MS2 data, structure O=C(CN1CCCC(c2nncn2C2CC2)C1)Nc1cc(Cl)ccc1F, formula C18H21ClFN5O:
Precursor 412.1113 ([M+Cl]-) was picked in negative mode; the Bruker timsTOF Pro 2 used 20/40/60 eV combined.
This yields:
strong (>30%): 376.136 [C18H20ClFN5O-] 356.128 [C18H19ClN5O-] 151.991 [C7H3ClNO-]
medium (5-30%): 316.098
